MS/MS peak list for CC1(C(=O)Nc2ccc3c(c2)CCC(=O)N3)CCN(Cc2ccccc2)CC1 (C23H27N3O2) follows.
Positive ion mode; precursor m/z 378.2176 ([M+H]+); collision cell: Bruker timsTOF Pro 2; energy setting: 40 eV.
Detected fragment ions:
BEGIN PEAKS
x = 91.055; h = 100; id = C7H7+
x = 96.082; h = 18; id = C6H10N+
x = 98.097; h = 12; id = C6H12N+
x = 126.092; h = 6; id = C7H12NO+
x = 162.080; h = 9; id = C9H10N2O+
x = 188.144; h = 6; id = C13H18N+
x = 216.139; h = 3; id = C14H18NO+
x = 231.114; h = 3; id = C13H15N2O2+
x = 271.144; h = 7; id = C16H19N2O2+
x = 378.219; h = 12; id = C23H28N3O2+
END PEAKS
